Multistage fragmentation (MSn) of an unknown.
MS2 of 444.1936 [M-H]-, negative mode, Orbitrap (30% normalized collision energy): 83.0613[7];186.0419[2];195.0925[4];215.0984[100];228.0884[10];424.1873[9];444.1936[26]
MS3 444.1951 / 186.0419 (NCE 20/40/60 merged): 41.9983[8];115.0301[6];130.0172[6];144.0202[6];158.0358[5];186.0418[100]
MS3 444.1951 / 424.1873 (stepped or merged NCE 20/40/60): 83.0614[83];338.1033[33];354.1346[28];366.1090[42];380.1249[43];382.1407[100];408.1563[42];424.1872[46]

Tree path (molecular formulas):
C24H23FN7O-, minus C16H19FN2 gives C8H4N5O-
C24H23FN7O-, minus FH gives C24H22N7O-
Question: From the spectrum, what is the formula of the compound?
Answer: C24H24FN7O
Question: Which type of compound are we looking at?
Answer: Imidazoles
Question: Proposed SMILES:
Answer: Cc1cc(F)c(C(=O)Nc2cccc(-c3nncn3C(C)C)n2)cc1-n1cnc(C2CC2)c1
Question: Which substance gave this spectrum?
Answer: Selonsertib
